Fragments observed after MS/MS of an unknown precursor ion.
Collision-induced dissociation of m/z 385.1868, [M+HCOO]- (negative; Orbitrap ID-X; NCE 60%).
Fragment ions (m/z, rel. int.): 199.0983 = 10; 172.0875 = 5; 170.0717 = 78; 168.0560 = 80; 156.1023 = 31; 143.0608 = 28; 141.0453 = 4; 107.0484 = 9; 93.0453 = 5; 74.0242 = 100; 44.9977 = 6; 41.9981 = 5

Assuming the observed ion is [M+HCOO]-, M is 385.1868 - 44.9982 = 340.1886 Da.
Of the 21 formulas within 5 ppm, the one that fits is C19H24N4O2 (-3.9 ppm, RDBE 10).
Breaking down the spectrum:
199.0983 C11H11N4-, loss of C9H14O4
170.0717 C10H8N3-, loss of C10H17NO4
168.0560 C10H6N3-, loss of C10H19NO4
156.1023 C8H14NO2-, loss of C12H11N3O2
143.0608 C9H7N2-, loss of C11H18N2O4
107.0484 C5H5N3-, loss of C15H20NO4
74.0242 C2H4NO2-, loss of C18H21N3O2
In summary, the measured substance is O=C(COC1CCCCC1)N1CCc2[nH]cnc2C1c1cccnc1, of composition C19H24N4O2.
